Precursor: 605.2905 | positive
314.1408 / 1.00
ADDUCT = [2M+Na]+
FORMULA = C13H25NO4S
FRAGMENTS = 314.1408 C13H25NNaO4S+
INSTRUMENT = Bruker timsTOF Pro 2
COLLISION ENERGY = 60 eV
CCS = 246.7
